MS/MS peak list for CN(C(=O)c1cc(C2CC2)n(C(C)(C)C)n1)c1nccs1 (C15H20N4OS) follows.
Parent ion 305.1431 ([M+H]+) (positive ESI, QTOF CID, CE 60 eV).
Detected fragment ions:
- abundant: 135.056 [C7H7N2O+], 115.033 [C4H7N2S+], 77.039
- less abundant: 100.009 [C3H4N2S+], 80.050, 74.006
Ion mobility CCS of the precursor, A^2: 172.3
